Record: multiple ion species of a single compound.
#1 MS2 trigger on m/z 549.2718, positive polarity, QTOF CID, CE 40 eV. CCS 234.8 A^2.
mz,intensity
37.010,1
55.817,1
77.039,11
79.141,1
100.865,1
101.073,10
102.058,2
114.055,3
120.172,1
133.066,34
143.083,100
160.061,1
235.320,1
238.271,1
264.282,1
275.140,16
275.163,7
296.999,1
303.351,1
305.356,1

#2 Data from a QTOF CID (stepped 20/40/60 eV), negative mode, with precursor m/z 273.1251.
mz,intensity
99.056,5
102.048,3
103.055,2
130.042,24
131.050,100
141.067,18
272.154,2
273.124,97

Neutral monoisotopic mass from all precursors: 274.1323 from 549.2718 as [2M+H]+; 274.1324 from 273.1251 as [M-H]-.
Which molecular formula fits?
C15H18N2O3
Assign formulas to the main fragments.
from the [2M+H]+ precursor, 275.140 C15H19N2O3+; 143.083 C6H11N2O2+; 133.066 C9H9O+; 101.073 C4H9N2O+; 77.039 C6H5+
Compound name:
1-acetyl-N-(4-hydroxy-2,3-dihydro-1H-inden-1-yl)azetidine-3-carboxamide
Identify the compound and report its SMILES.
CC(=O)N1CC(C(=O)NC2CCc3c(O)cccc32)C1
